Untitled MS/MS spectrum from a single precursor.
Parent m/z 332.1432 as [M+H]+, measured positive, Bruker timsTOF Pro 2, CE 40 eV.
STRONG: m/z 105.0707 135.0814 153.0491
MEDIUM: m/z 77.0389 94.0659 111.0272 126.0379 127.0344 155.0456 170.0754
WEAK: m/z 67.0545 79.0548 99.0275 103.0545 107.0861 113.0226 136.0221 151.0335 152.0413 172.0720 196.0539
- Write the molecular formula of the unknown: C17H21N3O2S
- Top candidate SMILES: COc1ccc(C)cc1CC(=O)NC1CCc2nc(N)sc2C1
